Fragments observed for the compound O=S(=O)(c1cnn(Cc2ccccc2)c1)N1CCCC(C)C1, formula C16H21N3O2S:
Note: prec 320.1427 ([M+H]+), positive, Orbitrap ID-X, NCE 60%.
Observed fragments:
#mass/charge Relative Ion
44.0493 0.03 C2H6N+
56.0493 0.02 C3H6N+
65.0383 0.02 C5H5+
70.0648 0.02 C4H8N+
84.0805 0.08 C5H10N+
91.0539 1.00 C7H7+
98.0961 0.11 C6H12N+
